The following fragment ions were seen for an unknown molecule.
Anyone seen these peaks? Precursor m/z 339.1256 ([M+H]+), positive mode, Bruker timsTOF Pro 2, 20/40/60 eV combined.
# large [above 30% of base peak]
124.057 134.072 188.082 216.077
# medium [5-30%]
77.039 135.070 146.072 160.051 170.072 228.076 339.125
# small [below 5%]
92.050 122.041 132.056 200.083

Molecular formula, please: C18H15FN4O2. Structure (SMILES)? O=C(Nc1nc2ccccc2[nH]1)C1CC(=O)N(c2ccccc2F)C1.
